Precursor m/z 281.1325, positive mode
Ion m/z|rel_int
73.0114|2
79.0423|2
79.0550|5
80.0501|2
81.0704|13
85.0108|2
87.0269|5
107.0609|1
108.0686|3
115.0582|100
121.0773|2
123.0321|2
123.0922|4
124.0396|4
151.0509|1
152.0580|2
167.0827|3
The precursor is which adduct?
[M+H]+
Possible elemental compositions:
C14H20N2O2S (+2.4 ppm), C12H25O3PS (-3.5 ppm), C19H17FO (-4.0 ppm), C6H16F4N6O2 (-6.7 ppm), C16H18F2O2 (-8.1 ppm); 23 CHNOPSFCl formulas within 10 ppm
Which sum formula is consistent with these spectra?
C14H20N2O2S
Which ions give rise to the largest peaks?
115.0582 C6H11S+, 87.0269 C4H7S+, 81.0704 C6H9+
Which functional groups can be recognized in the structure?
ester; thioether; pyridine
SMILES:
CN(C)c1cc(C(=O)OCC2CCSCC2)ccn1
Instrument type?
Bruker timsTOF Pro 2
CE:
60 eV
Collision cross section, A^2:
173.1
